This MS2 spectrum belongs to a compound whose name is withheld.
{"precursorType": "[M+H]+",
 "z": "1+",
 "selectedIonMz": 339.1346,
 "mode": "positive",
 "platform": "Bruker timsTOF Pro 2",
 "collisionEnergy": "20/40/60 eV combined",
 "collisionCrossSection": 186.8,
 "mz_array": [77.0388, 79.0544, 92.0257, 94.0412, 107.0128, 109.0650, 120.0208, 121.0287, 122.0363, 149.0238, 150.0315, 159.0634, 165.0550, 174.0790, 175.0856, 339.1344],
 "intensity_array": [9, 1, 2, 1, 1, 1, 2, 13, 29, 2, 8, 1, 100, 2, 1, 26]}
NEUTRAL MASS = 338.1267
PRECURSOR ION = C19H19N2O4+
FRAGMENTS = 165.0550 C9H9O3+; 122.0363 C7H6O2+; 121.0287 C7H5O2+
DIAGNOSTIC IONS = 77.0388 = phenyl
FORMULA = C19H18N2O4
RDBE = 12
GROUPS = amide; methoxy; benzene ring
SMILES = COc1cccc(C(=O)Nc2cccc(-c3ncc(C)o3)c2)c1OC
NAME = 2,3-dimethoxy-N-[3-(5-methyl-1,3-oxazol-2-yl)phenyl]benzamide
